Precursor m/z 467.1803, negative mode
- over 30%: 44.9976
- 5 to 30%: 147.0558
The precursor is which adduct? [M+HCOO]-
Q: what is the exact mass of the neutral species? 422.1817
Composition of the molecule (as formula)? C22H25F3N2O3
What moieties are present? amide, benzene ring, pyridine, piperidine, trifluoromethyl
Q: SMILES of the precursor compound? Cc1cc(OC2CCN(C(=O)CCc3ccc(C(F)(F)F)cc3)CC2)cc(=O)n1C
MS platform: Orbitrap ID-X
Collision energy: 60% (normalized)
